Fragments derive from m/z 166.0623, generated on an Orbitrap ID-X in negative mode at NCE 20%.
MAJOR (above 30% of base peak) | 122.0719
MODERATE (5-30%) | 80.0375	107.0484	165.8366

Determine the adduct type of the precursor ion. [M-H]-
Elemental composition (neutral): C7H9N3O2
Which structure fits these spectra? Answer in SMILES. O=C(O)C1Cc2nc[nH]c2CN1
Proper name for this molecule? Spinacine
From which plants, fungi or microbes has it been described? Panax ginseng
